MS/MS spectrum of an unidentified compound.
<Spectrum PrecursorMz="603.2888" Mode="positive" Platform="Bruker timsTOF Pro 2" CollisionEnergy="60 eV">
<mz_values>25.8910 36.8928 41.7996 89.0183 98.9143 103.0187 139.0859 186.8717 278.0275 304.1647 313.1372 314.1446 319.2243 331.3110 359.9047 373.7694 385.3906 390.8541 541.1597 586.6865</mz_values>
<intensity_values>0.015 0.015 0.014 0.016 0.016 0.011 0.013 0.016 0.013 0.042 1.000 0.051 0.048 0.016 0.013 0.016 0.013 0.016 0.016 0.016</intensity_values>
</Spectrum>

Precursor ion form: [2M+Na]+. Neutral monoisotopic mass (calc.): 290.1491. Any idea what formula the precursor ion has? C26H36N12NaO4+. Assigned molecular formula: C13H18N6O2. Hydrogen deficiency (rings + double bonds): 8. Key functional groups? amide, methoxy, pyrrolidine, pyrazole. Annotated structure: CCc1cc(C(=O)N2CC(OC)CC2c2ncn[nH]2)[nH]n1.
